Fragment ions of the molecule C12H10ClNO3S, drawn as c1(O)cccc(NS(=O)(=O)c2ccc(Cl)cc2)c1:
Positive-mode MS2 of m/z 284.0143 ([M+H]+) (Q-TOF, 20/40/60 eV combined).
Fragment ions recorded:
m=80.0494 i=16 C5H6N+
m=81.0334 i=7
m=108.0442 i=9 C6H6NO+
m=109.0526 i=100 C6H7NO+
m=110.9997 i=2 C6H4Cl+
Collision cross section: 160.0
